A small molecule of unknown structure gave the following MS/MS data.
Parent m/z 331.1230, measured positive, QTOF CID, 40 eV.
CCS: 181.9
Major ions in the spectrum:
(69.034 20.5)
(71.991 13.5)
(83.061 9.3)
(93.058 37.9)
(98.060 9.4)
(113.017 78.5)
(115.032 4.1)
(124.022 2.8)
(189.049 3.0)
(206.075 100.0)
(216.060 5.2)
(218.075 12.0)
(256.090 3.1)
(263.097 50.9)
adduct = [M+H]+
fragments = 263.097 C12H15N4OS+, 206.075 C10H12N3S+, 113.017 C4H5N2S+
formula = C16H18N4O2S
rdbe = 10
smiles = Cn1ccnc1Sc1ccc(NC(=O)CNC(=O)C2CC2)cc1
